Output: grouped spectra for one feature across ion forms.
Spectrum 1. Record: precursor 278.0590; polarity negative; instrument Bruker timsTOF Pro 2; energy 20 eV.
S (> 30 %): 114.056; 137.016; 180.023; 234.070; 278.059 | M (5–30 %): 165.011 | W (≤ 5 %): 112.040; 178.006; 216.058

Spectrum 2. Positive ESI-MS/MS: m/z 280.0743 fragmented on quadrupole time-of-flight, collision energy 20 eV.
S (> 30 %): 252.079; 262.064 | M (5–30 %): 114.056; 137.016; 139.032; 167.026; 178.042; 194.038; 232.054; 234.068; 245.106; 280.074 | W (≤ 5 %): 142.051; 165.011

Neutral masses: 279.0663 from 278.0590 as [M-H]-; 279.0670 from 280.0743 as [M+H]+.
Predicted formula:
C14H14ClNO3
What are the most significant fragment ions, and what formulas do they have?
from the [M+H]+ precursor, 262.064 C14H13ClNO2+, 252.079 C13H15ClNO2+, 234.068 C13H13ClNO+, 232.054 C13H11ClNO+, 194.038 C10H9ClNO+
Name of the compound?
1-{4-chlorobicyclo[4.2.0]octa-1,3,5-triene-7-carbonyl}pyrrolidine-3-carboxylic acid
Resolved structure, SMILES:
c1cc(Cl)cc2c1CC2C(=O)N1CCC(C(=O)O)C1
